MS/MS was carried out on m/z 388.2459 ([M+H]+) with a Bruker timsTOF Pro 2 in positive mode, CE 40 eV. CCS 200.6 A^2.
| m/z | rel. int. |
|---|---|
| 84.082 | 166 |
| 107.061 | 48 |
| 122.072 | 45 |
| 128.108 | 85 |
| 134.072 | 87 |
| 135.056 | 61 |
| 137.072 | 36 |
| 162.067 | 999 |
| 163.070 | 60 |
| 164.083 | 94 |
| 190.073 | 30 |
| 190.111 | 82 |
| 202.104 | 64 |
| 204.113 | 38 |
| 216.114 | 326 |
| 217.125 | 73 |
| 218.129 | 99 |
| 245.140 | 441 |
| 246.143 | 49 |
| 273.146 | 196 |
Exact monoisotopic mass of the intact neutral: 387.2383
From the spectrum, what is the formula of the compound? C19H29N7O2
Top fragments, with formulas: 273.146 C13H17N6O+; 245.140 C13H17N4O+; 190.111 C9H12N5+; 164.083 C8H10N3O+; 162.067 C8H8N3O+; 128.108 C7H14NO+; 107.061 C6H7N2+; 84.082 C5H10N+
Write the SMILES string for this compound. C1CCN(C(=O)c2nnn(-c3cnn(C)c3)c2C)C1CN1CC(C)OC(C)C1
